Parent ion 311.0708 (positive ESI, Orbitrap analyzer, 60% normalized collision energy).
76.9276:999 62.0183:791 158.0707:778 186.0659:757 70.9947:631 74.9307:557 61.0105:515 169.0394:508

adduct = [M+H]+
formula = C14H10N6OS
groups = benzene ring, pyrazole, pyrimidine
smiles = O=c1c2cnn(-c3ccccc3)c2ncn1Cc1csnn1
